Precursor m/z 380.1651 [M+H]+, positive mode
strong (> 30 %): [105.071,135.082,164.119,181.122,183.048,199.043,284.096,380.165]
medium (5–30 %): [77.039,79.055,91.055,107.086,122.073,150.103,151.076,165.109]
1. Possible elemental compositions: C23H22FNO3 (-1.4 ppm), C18H25N3O4S (+3.3 ppm), C15H23F2N3O6 (+6.1 ppm), C11H28ClFN5O4P (+7.1 ppm), C10H24ClF2N7O4 (+8.4 ppm); 85 CHNOPSFCl formulas within 10 ppm
2. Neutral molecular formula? C18H25N3O4S
3. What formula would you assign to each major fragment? 199.043 C9H11O3S+, 164.119 C9H14N3+, 105.071 C8H9+
4. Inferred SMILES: C1CC(NS(=O)(=O)c2ccc(OC)c(C)c2C)C(c2cnn(CC)c2)O1
5. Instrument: Bruker timsTOF Pro 2
6. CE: 20/40/60 eV combined
7. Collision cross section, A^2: 192.4
